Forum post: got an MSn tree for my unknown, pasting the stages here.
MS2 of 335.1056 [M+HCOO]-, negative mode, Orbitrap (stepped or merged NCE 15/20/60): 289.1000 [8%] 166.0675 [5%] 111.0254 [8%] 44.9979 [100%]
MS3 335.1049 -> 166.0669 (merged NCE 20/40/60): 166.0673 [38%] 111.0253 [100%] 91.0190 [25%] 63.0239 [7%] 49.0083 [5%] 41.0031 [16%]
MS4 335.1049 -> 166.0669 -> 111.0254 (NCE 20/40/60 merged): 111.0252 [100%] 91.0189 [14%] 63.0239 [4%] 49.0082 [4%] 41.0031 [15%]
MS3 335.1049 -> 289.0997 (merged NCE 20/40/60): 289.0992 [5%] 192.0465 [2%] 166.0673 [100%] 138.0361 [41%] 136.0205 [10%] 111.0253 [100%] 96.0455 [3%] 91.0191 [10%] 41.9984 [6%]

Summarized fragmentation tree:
C16H16FN2O5- -(C7H7NO4)-> C9H9FNO- -(C3H5N)-> C6H4FO-
C16H16FN2O5- -(CH2O2)-> C15H14FN2O3-
formula	C15H15FN2O3
smiles	O=C(NCc1ccoc1)NC1CCOc2ccc(F)cc21
name	1-(6-fluoro-3,4-dihydro-2H-1-benzopyran-4-yl)-3-[(furan-3-yl)methyl]urea
